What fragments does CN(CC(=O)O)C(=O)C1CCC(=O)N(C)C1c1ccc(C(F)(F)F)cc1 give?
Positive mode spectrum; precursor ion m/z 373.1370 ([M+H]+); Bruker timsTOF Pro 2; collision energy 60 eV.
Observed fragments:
**large (above 30% of base peak)** 188.0687 [C9H9F3N+]
**medium (5-30%)** 159.0430, 165.0517, 177.0519, 183.0419 [C10H6F3+], 185.0577 [C10H8F3+], 211.0377 [C11H6F3O+]
**small (below 5%)** 128.0624, 164.0443, 179.0678, 197.0568 [C11H8F3+], 225.0533 [C12H8F3O+]
Collision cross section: 184.8
